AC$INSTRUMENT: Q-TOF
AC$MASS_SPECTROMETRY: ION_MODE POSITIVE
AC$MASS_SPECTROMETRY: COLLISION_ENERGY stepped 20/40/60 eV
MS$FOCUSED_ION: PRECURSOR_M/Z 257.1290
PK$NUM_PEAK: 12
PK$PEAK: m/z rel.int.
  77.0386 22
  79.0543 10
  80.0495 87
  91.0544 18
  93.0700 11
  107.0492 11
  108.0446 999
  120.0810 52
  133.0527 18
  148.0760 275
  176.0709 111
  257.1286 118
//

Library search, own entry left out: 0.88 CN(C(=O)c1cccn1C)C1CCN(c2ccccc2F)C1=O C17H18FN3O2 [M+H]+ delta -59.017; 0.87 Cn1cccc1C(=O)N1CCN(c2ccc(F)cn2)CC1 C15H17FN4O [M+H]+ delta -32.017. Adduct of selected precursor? [M+H]+. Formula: C15H16N2O2. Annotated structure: Cc1ccc2c(c1)OCCN2C(=O)c1ccn(C)c1.
